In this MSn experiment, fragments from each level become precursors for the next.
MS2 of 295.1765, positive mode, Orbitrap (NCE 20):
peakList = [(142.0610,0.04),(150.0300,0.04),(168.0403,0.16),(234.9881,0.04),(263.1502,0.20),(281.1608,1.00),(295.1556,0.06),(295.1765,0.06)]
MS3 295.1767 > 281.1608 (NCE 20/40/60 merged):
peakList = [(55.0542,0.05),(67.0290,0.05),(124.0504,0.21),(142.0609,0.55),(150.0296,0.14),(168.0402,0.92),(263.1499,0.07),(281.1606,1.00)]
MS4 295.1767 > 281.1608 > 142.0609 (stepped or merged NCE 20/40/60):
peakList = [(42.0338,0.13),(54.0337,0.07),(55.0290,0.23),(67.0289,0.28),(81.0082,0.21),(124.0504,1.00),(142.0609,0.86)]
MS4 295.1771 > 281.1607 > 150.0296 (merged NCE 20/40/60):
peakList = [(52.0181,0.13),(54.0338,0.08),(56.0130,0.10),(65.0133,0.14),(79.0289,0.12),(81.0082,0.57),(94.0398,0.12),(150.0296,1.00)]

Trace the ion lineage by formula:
C14H23N4O3+ -(CH2)-> C13H21N4O3+ -(C8H13NO)-> C5H8N3O2+
C14H23N4O3+ -(CH2)-> C13H21N4O3+ -(C7H17NO)-> C6H4N3O2+
adduct	[M+H]+
formula	C14H22N4O3
smiles	COC(=O)c1cc(NC(=O)NCC2(C(C)C)CC2)n(C)n1
